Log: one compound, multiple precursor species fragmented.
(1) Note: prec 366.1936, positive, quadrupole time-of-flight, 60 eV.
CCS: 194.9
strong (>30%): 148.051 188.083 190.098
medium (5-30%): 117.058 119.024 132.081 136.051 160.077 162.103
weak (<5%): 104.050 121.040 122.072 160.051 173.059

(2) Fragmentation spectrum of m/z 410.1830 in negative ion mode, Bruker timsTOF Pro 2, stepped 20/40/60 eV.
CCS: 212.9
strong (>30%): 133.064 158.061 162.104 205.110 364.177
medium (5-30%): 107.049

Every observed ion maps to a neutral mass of 365.1863 from 366.1936 as [M+H]+, 365.1848 from 410.1830 as [M+HCOO]-.
Formula: C20H23N5O2
Fragments: from the [M+H]+ precursor, 190.098 C10H12N3O+; 188.083 C10H10N3O+; 160.077 C10H10NO+; 148.051 C7H6N3O+; 119.024 C6H3N2O+
Name: 3-(5-oxo-1-phenylpyrrolidin-3-yl)-1-[6-(pyrrolidin-1-yl)pyridin-3-yl]urea
Smiles: O=C(Nc1ccc(N2CCCC2)nc1)NC1CC(=O)N(c2ccccc2)C1
